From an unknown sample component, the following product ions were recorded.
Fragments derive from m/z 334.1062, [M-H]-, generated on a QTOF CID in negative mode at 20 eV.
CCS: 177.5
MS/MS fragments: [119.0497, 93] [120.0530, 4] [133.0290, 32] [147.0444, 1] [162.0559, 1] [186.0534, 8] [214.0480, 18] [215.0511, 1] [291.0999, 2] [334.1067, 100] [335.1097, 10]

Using [M-H]-, the arithmetic 334.1062 + 1.0073 gives 335.1135 Da for M.
Taking C18H16F3NO2 from the 67 candidates at 10 ppm (+0.5 ppm error, RDBE 10).
Given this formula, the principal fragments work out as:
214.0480 C10H7F3NO-, loss of C8H8O
186.0534 C9H7F3N-, loss of C9H8O2
133.0290 C8H5O2-, loss of C10H10F3N
119.0497 C8H7O-, loss of C10H8F3NO
Bond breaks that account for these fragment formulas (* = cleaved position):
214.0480 *C(=O)NCc1ccc(C(F)(F)F)cc1C
186.0534 *NCc1ccc(C(F)(F)F)cc1C
119.0497 *C1COc2ccccc21
With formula C18H16F3NO2, the structure that explains the spectrum is Cc1cc(C(F)(F)F)ccc1CNC(=O)C1COc2ccccc21.
